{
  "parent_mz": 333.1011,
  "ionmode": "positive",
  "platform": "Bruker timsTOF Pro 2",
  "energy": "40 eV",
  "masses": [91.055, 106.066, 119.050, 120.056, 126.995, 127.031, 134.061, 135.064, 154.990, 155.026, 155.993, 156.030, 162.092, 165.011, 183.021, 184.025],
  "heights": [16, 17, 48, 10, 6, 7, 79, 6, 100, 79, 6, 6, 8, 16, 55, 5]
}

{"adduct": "[M+H]+", "fragments": "155.026 C8H8ClO+; 154.990 C7H4ClO2+; 134.061 C8H8NO+", "formula": "C17H17ClN2O3", "groups": "amide; benzene ring; aryl chloride", "smiles": "CCOc1cc(Cl)ccc1C(=O)NCc1cccc(C(N)=O)c1"}
